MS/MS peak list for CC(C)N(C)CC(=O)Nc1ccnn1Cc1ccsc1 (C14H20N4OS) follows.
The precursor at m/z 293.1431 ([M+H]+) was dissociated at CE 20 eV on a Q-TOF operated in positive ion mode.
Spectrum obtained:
strong (>30%): 86.0965 97.0110 293.1435
medium (5-30%): 180.0597 195.1247 251.0971
weak (<5%): 140.0529 153.0783 220.0539
Collision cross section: 162.7
